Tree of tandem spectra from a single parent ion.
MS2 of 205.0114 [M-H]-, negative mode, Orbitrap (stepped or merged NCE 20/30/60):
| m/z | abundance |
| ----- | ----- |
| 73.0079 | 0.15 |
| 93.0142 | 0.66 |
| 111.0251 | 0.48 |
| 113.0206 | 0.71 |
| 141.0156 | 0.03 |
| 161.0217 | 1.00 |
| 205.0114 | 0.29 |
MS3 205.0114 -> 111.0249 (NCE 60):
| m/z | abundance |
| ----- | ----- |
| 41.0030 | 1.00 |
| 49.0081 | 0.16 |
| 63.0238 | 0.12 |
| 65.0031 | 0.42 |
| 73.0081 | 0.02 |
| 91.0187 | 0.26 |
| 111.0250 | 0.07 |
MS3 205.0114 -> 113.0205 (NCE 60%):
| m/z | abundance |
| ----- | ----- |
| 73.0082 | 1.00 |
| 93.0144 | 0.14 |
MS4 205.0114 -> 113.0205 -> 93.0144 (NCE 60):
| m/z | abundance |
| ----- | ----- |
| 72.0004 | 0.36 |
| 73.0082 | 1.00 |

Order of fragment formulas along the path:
C8H4F3O3- -(C2F2O2)-> C6H4FO-
C8H4F3O3- -(C2HFO3)-> C6H3F2- -(FH)-> C6H2F-
Which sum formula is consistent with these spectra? C8H5F3O3
Structure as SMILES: O=C(O)c1cc(F)cc(OC(F)F)c1
What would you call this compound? 3-(difluoromethoxy)-5-fluorobenzoic acid
